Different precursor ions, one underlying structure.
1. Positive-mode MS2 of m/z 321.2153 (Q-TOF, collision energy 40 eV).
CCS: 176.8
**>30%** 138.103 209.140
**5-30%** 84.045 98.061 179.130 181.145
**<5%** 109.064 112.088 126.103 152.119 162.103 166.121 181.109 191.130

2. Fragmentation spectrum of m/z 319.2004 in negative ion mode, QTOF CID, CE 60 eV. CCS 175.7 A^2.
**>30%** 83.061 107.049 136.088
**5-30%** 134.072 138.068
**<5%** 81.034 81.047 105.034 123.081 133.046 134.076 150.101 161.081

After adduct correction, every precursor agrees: 320.2080 from 321.2153 as [M+H]+; 320.2077 from 319.2004 as [M-H]-.
Question: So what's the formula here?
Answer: C14H24N8O
Question: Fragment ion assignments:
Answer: from the [M-H]- precursor, 138.068 C6H8N3O-, 136.088 C7H10N3-, 134.072 C7H8N3-, 81.047 C4H5N2-
Question: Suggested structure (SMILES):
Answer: CCCc1n[nH]c(C2CN(Cc3nnnn3CCC)CCO2)n1
